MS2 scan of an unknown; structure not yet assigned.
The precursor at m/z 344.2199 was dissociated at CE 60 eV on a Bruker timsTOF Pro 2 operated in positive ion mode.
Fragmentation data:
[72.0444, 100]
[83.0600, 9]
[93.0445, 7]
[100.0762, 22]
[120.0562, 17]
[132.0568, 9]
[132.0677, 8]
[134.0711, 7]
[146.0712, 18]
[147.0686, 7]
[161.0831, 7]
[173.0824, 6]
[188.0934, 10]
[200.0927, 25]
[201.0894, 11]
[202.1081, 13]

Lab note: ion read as [M+H]+, so M = 344.2199 - 1.0073 = 343.2126 Da.
My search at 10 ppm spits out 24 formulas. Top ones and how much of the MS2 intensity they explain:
C17H25N7O +1.6 ppm, 100%
C14H26FN7O2 -1.7 ppm, 74%
C15H30N5O2P -3.2 ppm, 74%
C17H30FN3OS +9.5 ppm, 75%
Scoring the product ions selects C17H25N7O (mass error +1.6 ppm, RDBE 9).
Fragment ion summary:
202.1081 C10H12N5+, loss of C7H14N2O
200.0927 C10H10N5+, loss of C7H16N2O
188.0934 C9H10N5+, loss of C8H16N2O
146.0712 C8H8N3+, loss of C9H18N4O
120.0562 C6H6N3+, loss of C11H20N4O
100.0762 C5H10NO+, loss of C12H16N6
72.0444 C3H6NO+, loss of C14H20N6
Candidate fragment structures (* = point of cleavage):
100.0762 *C(=O)N(CC)CC
The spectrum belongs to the C17H25N7O compound CCN(CC)C(=O)N1CCN(c2ccc(-n3ccc(C)n3)nn2)CC1.
